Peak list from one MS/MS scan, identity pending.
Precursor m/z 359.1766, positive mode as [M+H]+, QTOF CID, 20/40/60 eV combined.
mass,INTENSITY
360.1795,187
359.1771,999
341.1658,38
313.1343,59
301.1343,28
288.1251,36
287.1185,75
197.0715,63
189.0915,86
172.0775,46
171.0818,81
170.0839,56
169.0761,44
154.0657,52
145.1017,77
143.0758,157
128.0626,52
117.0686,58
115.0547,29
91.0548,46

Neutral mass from [M+H]+: 359.1766 - 1.0073 = 358.1693 Da.
Accurate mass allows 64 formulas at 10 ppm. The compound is C23H22N2O2 (+3.3 ppm, 14 rings plus double bonds).
What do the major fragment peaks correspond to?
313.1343 C21H17N2O+, loss of C2H6O
287.1185 C19H15N2O+, loss of C4H8O
197.0715 C12H9N2O+, loss of C11H14O
189.0915 C12H13O2+, loss of C11H10N2
171.0818 C12H11O+, loss of C11H12N2O
145.1017 C11H13+, loss of C12H10N2O2
117.0686 C9H9+, loss of C14H14N2O2
For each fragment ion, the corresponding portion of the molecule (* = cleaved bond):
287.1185 *C(*)c1cccc(C(=O)Nc2cccc(-c3ccncc3)c2)c1
197.0715 *C(=O)Nc1cccc(-c2ccncc2)c1
189.0915 *C(=O)c1cccc(C2CCCOC2)c1
The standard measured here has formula C23H22N2O2 and structure O=C(Nc1cccc(-c2ccncc2)c1)c1cccc(C2CCCOC2)c1.
